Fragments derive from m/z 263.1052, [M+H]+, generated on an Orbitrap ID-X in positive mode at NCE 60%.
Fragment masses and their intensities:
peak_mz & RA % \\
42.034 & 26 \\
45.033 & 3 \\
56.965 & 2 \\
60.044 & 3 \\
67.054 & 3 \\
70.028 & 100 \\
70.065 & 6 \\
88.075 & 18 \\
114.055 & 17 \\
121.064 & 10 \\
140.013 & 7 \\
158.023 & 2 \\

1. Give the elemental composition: C10H18N2O4S
2. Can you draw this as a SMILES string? O=C(NC1CCCS(=O)(=O)C1)N1CCOCC1
